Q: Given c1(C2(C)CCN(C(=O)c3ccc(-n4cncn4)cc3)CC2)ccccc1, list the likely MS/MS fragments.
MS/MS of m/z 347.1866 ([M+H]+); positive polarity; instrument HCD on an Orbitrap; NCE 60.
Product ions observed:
large (30-100%) at m/z 145.040 / 172.051.
medium (5-30%) at m/z 90.034 / 117.070 / 118.029.
small (0-5%) at m/z 91.054 / 135.055 / 144.056.
